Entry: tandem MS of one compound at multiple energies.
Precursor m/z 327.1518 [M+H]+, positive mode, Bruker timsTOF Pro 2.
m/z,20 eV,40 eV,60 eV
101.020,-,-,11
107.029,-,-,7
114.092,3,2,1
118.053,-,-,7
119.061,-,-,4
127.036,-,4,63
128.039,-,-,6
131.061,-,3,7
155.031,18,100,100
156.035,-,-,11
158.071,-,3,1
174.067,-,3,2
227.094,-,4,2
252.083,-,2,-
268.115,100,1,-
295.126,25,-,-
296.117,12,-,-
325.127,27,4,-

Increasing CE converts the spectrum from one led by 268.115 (C14H16F2NO2+) to one led by 155.031 (C8H5F2O+).
fragments	295.126 C15H17F2N2O2+; 268.115 C14H16F2NO2+; 155.031 C8H5F2O+; 127.036 C7H5F2+
formula	C16H20F2N2O3
smiles	CNC(=O)C1(COC)CCCN1C(=O)c1cc(C)c(F)cc1F
